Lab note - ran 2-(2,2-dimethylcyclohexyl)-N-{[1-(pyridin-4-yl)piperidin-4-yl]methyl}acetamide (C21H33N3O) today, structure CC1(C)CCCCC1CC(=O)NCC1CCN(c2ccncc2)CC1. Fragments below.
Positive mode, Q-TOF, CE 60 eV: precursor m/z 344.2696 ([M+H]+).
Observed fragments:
# Strong, over 30%
107.0609 [C6H7N2+]	108.0685 [C6H8N2+]	161.1086 [C10H13N2+]	175.1239 [C11H15N2+]	192.1501 [C11H18N3+]
# Medium, 5 to 30%
79.0421 [C5H5N+]	93.0580 [C6H7N+]	95.0611 [C5H7N2+]	111.1176 [C8H15+]	119.0610 [C7H7N2+]	120.0687 [C7H8N2+]	121.0771 [C7H9N2+]	133.0769 [C8H9N2+]	147.0922 [C9H11N2+]	190.1347 [C11H16N3+]	344.2703 [C21H34N3O+]
CCS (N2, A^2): 197.3
